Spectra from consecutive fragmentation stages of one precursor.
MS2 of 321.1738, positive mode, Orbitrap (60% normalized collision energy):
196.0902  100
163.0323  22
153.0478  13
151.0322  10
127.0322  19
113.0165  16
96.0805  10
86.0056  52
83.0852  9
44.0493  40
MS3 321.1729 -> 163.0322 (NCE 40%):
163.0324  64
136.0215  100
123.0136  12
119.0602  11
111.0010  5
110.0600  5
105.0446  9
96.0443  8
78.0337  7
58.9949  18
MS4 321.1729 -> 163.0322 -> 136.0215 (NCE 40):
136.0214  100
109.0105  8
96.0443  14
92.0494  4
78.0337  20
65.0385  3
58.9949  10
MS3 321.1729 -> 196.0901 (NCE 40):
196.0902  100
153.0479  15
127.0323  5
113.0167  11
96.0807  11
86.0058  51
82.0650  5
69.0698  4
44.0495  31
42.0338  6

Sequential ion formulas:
C16H25N4OS+ -(C8H18N2O)-> C8H7N2S+ -(CHN)-> C7H6NS+
C16H25N4OS+ -(C7H11NO)-> C9H14N3S+
- Determine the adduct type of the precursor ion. [M+H]+
- Which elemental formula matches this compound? C16H24N4OS
- What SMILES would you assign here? O=C(NC1CCCCC1)N1CC2CN(c3nccs3)CC2C1
- Name: N-cyclohexyl-5-(1,3-thiazol-2-yl)-octahydropyrrolo[3,4-c]pyrrole-2-carboxamide
